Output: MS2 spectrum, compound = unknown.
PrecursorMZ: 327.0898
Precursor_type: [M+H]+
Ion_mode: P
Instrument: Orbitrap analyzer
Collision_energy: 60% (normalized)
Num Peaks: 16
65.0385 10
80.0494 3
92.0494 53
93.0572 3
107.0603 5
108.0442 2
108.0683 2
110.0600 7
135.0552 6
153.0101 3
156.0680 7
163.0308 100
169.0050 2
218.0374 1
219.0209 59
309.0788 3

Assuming [M+H]+, subtracting the adduct gives 327.0898 - 1.0073 = 326.0825 Da for the neutral.
Taking C18H15ClN2O2 from the 40 candidates at 5 ppm (+1.0 ppm error, RDBE 12).
Candidate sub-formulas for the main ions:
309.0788 C18H14ClN2O+, loss of water (H2O)
219.0209 C12H8ClO2+, loss of C6H8N2
163.0308 C10H8Cl+, loss of C8H8N2O2
156.0680 C10H8N2+, loss of C8H8ClO2
135.0552 C7H7N2O+, loss of C11H9ClO
107.0603 C6H7N2+, loss of C12H9ClO2
93.0572 C6H7N+, loss of C12H9ClNO2
92.0494 C6H6N+, loss of C12H10ClNO2
It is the C18H15ClN2O2 compound drawn as Cc1ccc(-c2ccc(C(=O)NCc3cccnc3)o2)cc1Cl.
Closely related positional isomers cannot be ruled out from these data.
